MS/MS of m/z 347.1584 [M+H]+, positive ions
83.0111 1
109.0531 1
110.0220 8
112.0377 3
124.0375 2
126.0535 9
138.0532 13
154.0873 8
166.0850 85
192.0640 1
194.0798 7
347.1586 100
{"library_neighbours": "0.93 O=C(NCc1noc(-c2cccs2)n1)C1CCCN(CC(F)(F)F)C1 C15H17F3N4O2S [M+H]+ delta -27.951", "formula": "C16H21F3N2O3", "precursor_ion": "C16H22F3N2O3+", "fragments": "194.0798 C8H11F3NO+; 166.0850 C7H11F3N+; 138.0532 C5H7F3N+; 126.0535 C4H7F3N+; 110.0220 C3H3F3N+", "rdbe": "6", "smiles": "O=C(C1CCCN(CC(F)(F)F)C1)N1CCOC(c2ccco2)C1", "instrument": "Bruker timsTOF Pro 2", "collision_energy": "stepped 20/40/60 eV", "ccs": "174.2"}
